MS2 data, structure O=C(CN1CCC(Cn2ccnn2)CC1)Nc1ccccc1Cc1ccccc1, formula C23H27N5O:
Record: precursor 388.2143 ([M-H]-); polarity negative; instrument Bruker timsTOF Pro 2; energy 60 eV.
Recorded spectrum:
tall: 182.0977,222.0928 | medium: 180.0824,204.0822,165.0709,68.0252 | short: 132.0446,166.0653,131.0375,192.0818,208.0777
Ion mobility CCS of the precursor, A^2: 197.4
